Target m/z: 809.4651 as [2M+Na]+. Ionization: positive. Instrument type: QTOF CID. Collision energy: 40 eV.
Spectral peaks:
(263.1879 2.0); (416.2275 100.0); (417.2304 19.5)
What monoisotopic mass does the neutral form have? 393.2376
Write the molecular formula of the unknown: C19H31N5O4
Detected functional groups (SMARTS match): amide, carbamate, piperidine, morpholine
Structure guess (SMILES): CC(C)CCn1cc(C(=O)N2CCCCC2COC(=O)N2CCOCC2)nn1
Chemical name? {1-[1-(3-methylbutyl)-1H-1,2,3-triazole-4-carbonyl]piperidin-2-yl}methyl morpholine-4-carboxylate
